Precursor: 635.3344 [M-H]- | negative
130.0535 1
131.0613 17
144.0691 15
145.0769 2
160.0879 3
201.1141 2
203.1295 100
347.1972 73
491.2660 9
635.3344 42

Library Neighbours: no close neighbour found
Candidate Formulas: C38H40N10 (-3.2 ppm), C31H54FO10P (-3.4 ppm), C40H48N2O3S (+4.9 ppm); 235 CHNOPSFCl formulas within 5 ppm
Formula: C38H40N10
Precursor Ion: C38H39N10-
Rdbe: 24
Smiles: Cc1ccc2nc(CN(CCN(Cc3nc4ccc(C)cc4[nH]3)Cc3nc4ccc(C)cc4[nH]3)Cc3nc4ccc(C)cc4[nH]3)[nH]c2c1
Instrument: Orbitrap ID-X, MSn scans merged into one pseudo-MS2
Collision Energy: NCE 20/40/45/60 merged
